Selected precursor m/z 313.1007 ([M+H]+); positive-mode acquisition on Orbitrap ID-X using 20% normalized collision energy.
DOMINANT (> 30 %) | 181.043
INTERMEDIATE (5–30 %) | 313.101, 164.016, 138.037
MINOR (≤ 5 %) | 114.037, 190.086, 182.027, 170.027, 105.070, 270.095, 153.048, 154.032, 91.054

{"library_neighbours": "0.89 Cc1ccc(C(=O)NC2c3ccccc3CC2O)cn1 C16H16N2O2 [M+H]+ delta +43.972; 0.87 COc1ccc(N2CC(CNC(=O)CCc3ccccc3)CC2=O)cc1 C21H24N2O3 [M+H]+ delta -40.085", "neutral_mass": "312.0932", "candidate_formulas": "C8H18FN6O2PS (+0.2 ppm), C17H16N2O2S (+0.6 ppm), C6H16ClF3N6O3 (+3.1 ppm), C15H21O3PS (-4.7 ppm); 28 CHNOPSFCl formulas within 5 ppm", "formula": "C17H16N2O2S", "fragments": "181.043 C8H9N2OS+, 164.016 C8H6NOS+, 138.037 C7H8NS+", "name": "2-(4-METHYLPHENYL)-N-[3-(5-METHYLTHIOPHEN-2-YL)-1,2-OXAZOL-5-YL]ACETAMIDE", "smiles": "C(C(=O)Nc1cc(-c2ccc(C)s2)no1)c1ccc(C)cc1"}
